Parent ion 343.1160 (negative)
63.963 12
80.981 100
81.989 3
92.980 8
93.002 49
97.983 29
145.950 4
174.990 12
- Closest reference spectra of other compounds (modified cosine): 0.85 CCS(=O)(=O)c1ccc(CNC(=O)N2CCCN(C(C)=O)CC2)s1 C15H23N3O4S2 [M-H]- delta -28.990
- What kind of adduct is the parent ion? [M-H]-
- Candidate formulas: C15H21F5OS (-0.1 ppm), C15H24N2O3S2 (+1.3 ppm), C14H20F4O5 (-4.1 ppm), C10H22FN4O6P (-8.2 ppm); 78 CHNOPSFCl formulas within 10 ppm
- Molecular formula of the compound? C15H24N2O3S2
- Structure, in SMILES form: c1(S(=O)(=O)CC)ccc(CNC(=O)N2CCCCCC2C)s1
- Which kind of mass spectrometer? Bruker timsTOF Pro 2
- Which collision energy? 60 eV
- Collision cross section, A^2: 183.5
